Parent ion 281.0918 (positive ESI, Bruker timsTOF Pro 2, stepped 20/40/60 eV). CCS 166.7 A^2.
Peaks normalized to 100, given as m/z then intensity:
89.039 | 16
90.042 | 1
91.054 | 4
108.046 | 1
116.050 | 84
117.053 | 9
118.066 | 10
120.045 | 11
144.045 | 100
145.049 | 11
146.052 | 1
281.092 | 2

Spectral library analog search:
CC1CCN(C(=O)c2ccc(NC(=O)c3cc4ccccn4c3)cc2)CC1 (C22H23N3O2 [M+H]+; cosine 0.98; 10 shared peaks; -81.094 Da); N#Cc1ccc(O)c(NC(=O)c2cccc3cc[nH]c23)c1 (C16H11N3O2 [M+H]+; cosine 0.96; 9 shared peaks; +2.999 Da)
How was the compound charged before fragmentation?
[M+H]+
Candidate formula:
C16H12N2O3
Degrees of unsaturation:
12
Proposed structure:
O=C(O)c1ccc(NC(=O)c2cccc3cc[nH]c23)cc1
Which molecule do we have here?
4-(1H-indole-7-amido)benzoic acid
